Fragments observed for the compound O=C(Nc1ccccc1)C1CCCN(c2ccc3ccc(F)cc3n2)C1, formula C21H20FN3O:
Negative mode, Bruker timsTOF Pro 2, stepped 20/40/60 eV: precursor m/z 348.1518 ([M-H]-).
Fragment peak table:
        mz     I(rel) assignment
--------------------------------
    92.051       0.31
   160.057       0.26   C10H7FN-
   161.054       0.10   C9H6FN2-
   187.068       0.54  C11H8FN2-
   243.095       0.16 C14H12FN2O-
   348.152       1.00 C21H19FN3O-
Ion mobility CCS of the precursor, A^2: 189.2
